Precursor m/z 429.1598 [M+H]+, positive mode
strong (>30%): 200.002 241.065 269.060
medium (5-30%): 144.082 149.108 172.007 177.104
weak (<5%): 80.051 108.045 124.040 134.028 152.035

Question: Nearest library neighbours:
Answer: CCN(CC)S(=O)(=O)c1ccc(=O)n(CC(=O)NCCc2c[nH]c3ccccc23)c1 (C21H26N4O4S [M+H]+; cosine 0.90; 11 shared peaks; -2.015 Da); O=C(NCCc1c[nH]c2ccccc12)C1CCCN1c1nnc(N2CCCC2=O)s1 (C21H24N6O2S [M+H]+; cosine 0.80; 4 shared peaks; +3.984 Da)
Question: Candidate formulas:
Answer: C23H25ClF4O (-1.1 ppm), C21H24N4O4S (+1.6 ppm), C11H26ClN10O4P (-9.2 ppm); 202 CHNOPSFCl formulas within 10 ppm
Question: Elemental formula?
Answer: C21H24N4O4S
Question: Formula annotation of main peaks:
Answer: 200.002 C7H6NO4S+, 172.007 C6H6NO3S+, 144.082 C10H10N+, 108.045 C6H6NO+
Question: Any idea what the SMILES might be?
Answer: c1(=O)ccc(S(=O)(=O)N2CCCC2)cn1CC(=O)NCCc1c[nH]c2ccccc12
Question: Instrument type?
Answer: Bruker timsTOF Pro 2
Question: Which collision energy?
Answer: 40 eV
Question: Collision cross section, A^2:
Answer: 191.8
